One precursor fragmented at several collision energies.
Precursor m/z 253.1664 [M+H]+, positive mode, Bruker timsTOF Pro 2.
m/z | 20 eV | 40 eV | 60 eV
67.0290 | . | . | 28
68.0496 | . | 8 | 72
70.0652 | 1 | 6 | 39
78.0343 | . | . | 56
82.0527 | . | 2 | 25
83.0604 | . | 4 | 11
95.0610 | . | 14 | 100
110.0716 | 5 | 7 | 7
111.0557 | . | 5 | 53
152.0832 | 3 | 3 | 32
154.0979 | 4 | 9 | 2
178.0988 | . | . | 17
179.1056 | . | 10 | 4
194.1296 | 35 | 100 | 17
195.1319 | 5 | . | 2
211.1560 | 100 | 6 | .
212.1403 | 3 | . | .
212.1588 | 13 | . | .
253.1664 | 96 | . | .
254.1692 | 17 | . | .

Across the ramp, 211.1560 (C10H19N4O+) is the base peak at the low end and 95.0610 (C5H7N2+) at the high end.
Fragments: 211.1560 C10H19N4O+, 194.1296 C10H16N3O+, 152.0832 C7H10N3O+, 111.0557 C5H7N2O+, 95.0610 C5H7N2+, 83.0604 C4H7N2+, 82.0527 C4H6N2+, 78.0343 C5H4N+
Formula: C12H20N4O2
Smiles: CC(=O)NC1CCN(c2noc(C(C)(C)C)n2)C1
